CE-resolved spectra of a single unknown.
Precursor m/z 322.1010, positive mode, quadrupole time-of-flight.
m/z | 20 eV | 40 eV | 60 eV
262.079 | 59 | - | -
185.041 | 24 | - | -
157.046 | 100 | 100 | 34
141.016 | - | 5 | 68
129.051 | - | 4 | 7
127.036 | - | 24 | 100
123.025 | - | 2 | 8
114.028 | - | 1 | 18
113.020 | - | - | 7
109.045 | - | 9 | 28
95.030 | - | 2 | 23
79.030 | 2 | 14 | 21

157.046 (C8H7F2O+) is most intense at low collision energy but is overtaken by 127.036 (C7H5F2+) at high collision energy.
- Ion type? [M+H]+
- What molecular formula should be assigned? C15H13F2N3O3
- Compound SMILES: COC(=O)C(c1cc(F)ccc1F)N(C)C(=O)c1cnccn1
- Name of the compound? methyl 2-(2,5-difluorophenyl)-2-[N-methyl-1-(pyrazin-2-yl)formamido]acetate
